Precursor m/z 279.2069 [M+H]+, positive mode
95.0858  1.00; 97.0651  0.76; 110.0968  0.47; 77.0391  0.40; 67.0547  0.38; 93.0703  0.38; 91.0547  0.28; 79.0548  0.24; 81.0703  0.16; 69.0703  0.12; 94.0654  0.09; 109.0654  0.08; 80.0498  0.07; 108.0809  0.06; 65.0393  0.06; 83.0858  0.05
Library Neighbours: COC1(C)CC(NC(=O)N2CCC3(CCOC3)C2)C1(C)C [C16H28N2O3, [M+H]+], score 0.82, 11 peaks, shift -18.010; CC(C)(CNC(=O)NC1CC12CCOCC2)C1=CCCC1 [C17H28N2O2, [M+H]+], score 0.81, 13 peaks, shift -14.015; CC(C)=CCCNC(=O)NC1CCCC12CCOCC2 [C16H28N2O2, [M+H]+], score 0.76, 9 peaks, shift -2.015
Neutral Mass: 278.1994
Candidate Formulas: C16H26N2O2 (+0.7 ppm), C9H26N8S (-1.8 ppm), C11H27ClN6 (+3.8 ppm); 8 CHNOPSFCl formulas within 10 ppm
Formula: C16H26N2O2
Fragments: 110.0968 C7H12N+, 97.0651 C6H9O+, 95.0858 C7H11+
Smiles: CC1OC(C)C(C(=O)NCC2(C#N)CCCCC2)C1C
Name: N-[(1-cyanocyclohexyl)methyl]-2,4,5-trimethyloxolane-3-carboxamide
Instrument: Bruker timsTOF Pro 2
Collision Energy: 60 eV
Ccs: 169.7
